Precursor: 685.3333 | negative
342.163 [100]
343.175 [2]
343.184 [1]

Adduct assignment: [2M-H]-. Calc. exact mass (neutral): 343.1696. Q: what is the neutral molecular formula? C19H22FN3O2. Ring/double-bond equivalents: 10. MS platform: Bruker timsTOF Pro 2. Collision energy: 20 eV.
